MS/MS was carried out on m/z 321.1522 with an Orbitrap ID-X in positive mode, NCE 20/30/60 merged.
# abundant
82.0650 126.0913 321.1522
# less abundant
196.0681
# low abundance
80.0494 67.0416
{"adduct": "[M+H]+", "formula": "C16H18F2N4O", "smiles": "O=C(CCC1CCNC1)Nc1cc(-c2cc(F)cc(F)c2)[nH]n1"}
